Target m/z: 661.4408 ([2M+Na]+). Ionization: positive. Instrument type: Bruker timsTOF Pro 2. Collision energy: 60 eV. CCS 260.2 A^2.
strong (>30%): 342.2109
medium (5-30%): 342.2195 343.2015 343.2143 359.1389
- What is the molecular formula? C18H29N3O2
